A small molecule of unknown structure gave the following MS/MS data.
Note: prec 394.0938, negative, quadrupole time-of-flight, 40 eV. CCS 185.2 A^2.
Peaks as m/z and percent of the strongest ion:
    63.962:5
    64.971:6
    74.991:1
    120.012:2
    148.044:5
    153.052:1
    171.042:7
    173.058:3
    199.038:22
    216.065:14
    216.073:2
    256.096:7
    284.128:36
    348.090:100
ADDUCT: [M+HCOO]-
FORMULA: C15H18F3NO3S
SMILES: c1ccc(C(F)(F)F)cc1CCC(=O)NC1CCS(=O)(=O)CC1
